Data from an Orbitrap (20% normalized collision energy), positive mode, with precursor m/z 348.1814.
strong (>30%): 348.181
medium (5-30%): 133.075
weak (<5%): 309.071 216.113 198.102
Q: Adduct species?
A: [M+H]+
Q: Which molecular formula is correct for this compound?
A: C20H21N5O
Q: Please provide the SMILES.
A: CN(C(=O)c1ccc(Cn2ccnc2)cc1)C1CN(c2ccccn2)C1
